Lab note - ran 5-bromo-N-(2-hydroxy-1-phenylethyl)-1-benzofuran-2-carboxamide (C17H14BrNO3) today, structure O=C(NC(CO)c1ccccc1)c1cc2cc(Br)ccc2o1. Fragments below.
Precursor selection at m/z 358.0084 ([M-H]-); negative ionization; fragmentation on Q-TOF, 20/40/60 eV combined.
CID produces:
(194.9453,100) "C8H4BrO-"
(78.9196,52) "Br-"
(327.9984,36) "C16H11BrNO2-"
(132.0452,14) "C8H6NO-"
(162.0561,12) "C9H8NO2-"
(104.0516,11) "C7H6N-"
